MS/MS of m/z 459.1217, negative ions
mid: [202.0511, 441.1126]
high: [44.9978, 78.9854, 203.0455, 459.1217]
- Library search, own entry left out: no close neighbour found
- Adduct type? [M-H]-
- Uncharged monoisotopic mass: 460.1304
- Formulas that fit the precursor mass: C15H21FN8O6S (+0.2 ppm), C22H24N2O7S (-3.1 ppm), C23H28ClF3S2 (+3.6 ppm), C16H14F6N10 (-3.8 ppm), C23H22F2N2O4S (+4.7 ppm); 174 CHNOPSFCl formulas within 5 ppm
- What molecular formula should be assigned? C22H24N2O7S
- Main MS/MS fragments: 441.1126 C22H21N2O6S-, 203.0455 C10H7N2O3-, 78.9854 CH3O2S-
- MS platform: Orbitrap ID-X
- Energy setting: 20% (normalized)
